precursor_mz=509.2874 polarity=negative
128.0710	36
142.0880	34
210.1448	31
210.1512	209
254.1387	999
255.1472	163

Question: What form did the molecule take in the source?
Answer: [2M-H]-
Question: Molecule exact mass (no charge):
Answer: 255.1471
Question: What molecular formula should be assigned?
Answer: C13H21NO4
Question: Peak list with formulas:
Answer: 254.1387 C13H20NO4-; 210.1512 C12H20NO2-; 142.0880 C7H12NO2-; 128.0710 C6H10NO2-
Question: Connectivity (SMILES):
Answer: CC1CCC(C(=O)O)CN1C(=O)C1CCCOC1
Question: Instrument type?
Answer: Bruker timsTOF Pro 2
Question: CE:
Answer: 40 eV
Question: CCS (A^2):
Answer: 225.7
